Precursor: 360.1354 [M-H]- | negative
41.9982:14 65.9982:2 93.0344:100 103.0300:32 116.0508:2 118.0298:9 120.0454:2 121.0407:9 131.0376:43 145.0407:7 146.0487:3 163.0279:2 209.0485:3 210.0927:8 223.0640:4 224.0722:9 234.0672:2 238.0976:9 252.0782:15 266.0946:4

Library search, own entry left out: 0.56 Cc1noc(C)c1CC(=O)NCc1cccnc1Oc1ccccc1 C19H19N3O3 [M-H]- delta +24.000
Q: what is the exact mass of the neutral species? 361.1426
Which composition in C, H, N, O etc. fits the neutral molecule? C21H19N3O3
Fragment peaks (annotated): 131.0376 C8H5NO-, 103.0300 C6H3N2-, 93.0344 C6H5O-
Report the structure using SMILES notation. C(Oc1ccccc1)c1cc(C=NNC(=O)c2cccnc2)ccc1OC
Which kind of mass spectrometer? Orbitrap ID-X
Energy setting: NCE 60
